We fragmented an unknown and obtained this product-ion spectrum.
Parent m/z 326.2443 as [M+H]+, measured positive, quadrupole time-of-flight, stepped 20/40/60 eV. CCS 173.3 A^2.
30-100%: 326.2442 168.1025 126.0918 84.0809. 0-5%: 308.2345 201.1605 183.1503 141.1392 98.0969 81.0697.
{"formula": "C17H31N3O3", "name": "2-(1-acetylpiperidin-2-yl)-1-[4-(2-hydroxy-2-methylpropyl)piperazin-1-yl]ethan-1-one", "smiles": "CC(=O)N1CCCCC1CC(=O)N1CCN(CC(C)(C)O)CC1"}
